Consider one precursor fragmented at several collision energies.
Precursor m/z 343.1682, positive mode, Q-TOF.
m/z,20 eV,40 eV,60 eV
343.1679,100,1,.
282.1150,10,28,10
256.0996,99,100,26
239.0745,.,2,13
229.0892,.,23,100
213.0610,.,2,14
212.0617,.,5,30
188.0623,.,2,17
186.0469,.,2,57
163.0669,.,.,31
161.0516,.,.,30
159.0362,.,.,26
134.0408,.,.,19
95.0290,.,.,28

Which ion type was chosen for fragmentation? [M+H]+
What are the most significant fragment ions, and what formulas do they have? 282.1150 C15H13FN5+, 256.0996 C13H11FN5+, 239.0745 C13H8FN4+, 95.0290 C6H4F+
Which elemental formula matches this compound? C17H19FN6O
Structure, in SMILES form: OCCN1CCN(c2ncnc3c2cnn3-c2ccc(F)cc2)CC1
What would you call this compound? 2-{4-[1-(4-fluorophenyl)-1H-pyrazolo[3,4-d]pyrimidin-4-yl]piperazin-1-yl}ethan-1-ol
